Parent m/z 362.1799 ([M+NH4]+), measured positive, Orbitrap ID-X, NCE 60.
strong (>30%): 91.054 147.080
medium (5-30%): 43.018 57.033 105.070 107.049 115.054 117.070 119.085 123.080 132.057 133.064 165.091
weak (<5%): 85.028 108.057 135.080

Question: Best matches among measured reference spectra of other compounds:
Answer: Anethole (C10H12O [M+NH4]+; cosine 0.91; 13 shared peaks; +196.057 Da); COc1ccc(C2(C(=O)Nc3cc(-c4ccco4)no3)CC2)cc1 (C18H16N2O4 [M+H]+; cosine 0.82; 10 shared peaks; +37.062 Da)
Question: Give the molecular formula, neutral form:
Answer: C16H24O8
Question: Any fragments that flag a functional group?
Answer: 91.054 = benzyl/tropylium
Question: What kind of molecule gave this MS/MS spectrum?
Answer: Organooxygen compounds / Carbohydrates and carbohydrate conjugates
Question: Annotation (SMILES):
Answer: COc1ccc(C(OC2OC(CO)C(O)C(O)C2O)C(C)O)cc1
